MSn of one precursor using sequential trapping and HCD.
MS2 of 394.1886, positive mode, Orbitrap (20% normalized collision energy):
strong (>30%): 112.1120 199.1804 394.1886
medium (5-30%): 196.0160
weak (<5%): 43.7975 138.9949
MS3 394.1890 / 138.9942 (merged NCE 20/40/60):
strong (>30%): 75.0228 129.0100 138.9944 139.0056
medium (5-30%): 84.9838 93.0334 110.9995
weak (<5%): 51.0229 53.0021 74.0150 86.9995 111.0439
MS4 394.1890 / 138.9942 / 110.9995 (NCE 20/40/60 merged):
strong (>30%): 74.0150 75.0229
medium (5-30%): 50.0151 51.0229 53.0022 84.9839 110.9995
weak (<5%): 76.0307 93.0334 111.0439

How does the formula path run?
C20H29ClN3O3+, minus C13H25N3O2 gives C7H4ClO+, minus CO gives C6H4Cl+
adduct: [M+H]+
formula: C20H28ClN3O3
smiles: C1CN(C(=O)CNC(=O)c2cccc(Cl)c2)CCC1CCN1CCOCC1
